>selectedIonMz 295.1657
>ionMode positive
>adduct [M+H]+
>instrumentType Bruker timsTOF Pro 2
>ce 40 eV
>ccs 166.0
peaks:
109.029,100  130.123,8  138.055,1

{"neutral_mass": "294.1580", "precursor_ion": "C15H23N2O4+", "fragments": "130.123 C7H16NO+; 109.029 C6H5O2+", "formula": "C15H22N2O4", "rdbe": "6", "groups": "amide; furan", "smiles": "CCN(CC1CCOC1)C(=O)CNC(=O)c1ccoc1C"}
